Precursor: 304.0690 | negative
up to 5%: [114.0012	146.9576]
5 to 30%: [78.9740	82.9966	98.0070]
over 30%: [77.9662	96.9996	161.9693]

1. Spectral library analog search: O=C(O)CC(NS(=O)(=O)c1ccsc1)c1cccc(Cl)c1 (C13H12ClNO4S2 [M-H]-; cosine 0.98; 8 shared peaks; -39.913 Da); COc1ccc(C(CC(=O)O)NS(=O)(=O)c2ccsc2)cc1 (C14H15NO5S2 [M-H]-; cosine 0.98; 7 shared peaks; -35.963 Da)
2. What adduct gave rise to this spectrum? [M-H]-
3. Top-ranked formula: C12H19NO4S2
4. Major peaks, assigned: 161.9693 C4H4NO2S2-; 146.9576 C4H3O2S2-; 82.9966 C4H3S-; 78.9740 HNO2S-; 77.9662 NO2S-
5. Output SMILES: CC(C)(C)CC(CC(=O)O)NS(=O)(=O)c1ccsc1
6. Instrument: Bruker timsTOF Pro 2
7. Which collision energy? 60 eV
8. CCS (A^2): 166.8
